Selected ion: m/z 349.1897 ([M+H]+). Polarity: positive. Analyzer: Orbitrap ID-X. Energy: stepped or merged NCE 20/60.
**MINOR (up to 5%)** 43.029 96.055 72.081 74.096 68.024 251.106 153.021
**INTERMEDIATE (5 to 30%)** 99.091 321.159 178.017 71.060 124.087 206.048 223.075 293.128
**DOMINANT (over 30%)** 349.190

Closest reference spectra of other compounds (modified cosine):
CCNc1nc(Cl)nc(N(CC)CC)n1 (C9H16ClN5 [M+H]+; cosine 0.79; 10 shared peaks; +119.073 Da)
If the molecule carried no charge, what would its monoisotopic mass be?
348.1829
What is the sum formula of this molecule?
C17H25ClN6
Which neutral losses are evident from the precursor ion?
C2H4 (ethylene) to 321.159
Structural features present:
aniline nitrogen, benzene ring, aryl chloride
Proposed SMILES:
CCN(CC)c1nc(Nc2ccc(Cl)cc2)nc(N(CC)CC)n1
